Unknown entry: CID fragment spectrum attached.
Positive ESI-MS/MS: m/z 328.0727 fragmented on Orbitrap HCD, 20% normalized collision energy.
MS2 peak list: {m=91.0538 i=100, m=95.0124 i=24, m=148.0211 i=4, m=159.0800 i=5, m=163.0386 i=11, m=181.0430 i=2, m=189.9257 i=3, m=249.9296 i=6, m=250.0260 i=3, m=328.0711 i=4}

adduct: [M+H]+
neutral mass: 327.0662
diagnostic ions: 91.0538 = benzyl/tropylium
formula: C18H14ClNO3
smiles: O=C(Nc1cc(Cl)ccc1OCc1ccccc1)c1ccco1
